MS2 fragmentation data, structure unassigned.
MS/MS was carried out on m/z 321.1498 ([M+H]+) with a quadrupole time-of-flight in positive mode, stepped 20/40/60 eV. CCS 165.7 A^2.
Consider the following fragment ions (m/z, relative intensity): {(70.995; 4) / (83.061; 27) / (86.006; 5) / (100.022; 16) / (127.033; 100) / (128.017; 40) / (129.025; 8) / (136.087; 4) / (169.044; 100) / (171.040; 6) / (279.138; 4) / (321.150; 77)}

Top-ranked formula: C14H20N6OS. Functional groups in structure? amide, secondary amine, thiazole. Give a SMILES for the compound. CC(=O)N(C)c1nc(CNC2CCc3nc(C)nn3C2)cs1.
